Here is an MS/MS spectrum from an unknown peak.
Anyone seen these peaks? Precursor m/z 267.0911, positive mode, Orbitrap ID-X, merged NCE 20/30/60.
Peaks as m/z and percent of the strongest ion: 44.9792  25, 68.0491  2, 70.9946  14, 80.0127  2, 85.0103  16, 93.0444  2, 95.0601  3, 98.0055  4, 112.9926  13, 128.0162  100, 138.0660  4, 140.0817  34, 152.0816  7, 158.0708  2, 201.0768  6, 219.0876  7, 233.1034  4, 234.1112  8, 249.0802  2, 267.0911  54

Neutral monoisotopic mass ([M+H]+): 267.0911 - 1.0073 = 266.0838 Da
Got 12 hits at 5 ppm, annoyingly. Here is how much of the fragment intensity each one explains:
C11H14N4O2S +0.3 ppm, 100%
C6H15ClN8S +3.5 ppm, 26%
C8H15FN4O3S -4.0 ppm, 89%
C6H9F3N8O -5.0 ppm, 24%
Fragment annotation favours C11H14N4O2S, with a +0.3 ppm error and RDBE of 7.
Assign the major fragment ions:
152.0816 C7H10N3O+, loss of C4H5NOS
140.0817 C6H10N3O+, loss of C5H5NOS
138.0660 C6H8N3O+, loss of C5H7NOS
128.0162 C5H6NOS+, loss of C6H9N3O
98.0055 C4H4NS+, loss of C7H11N3O2
Annotated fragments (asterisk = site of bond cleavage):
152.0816 *CN(C)c1nccc(CO)n1
140.0817 *N(C)c1nccc(CO)n1
138.0660 *N(C)c1nccc(CO)n1
128.0162 *Cc1cc(OC)ns1
The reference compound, COc1cc(CN(C)c2nccc(CO)n2)sn1, has the formula C11H14N4O2S.
